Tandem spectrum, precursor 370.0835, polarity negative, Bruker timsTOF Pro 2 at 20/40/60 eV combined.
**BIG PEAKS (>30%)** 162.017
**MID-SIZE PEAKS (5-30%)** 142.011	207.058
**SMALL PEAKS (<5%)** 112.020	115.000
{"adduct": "[M-H]-", "formula": "C16H13F4N3O3", "fragments": "207.058 C10H8FN2O2-; 162.017 C6H3F3NO-; 142.011 C6H2F2NO-", "groups": "amide, pyridine, pyrrolidine, trifluoromethyl, aryl fluoride", "smiles": "O=C(c1cc(F)cnc1O)N1CCC(Oc2ccc(C(F)(F)F)cn2)C1"}
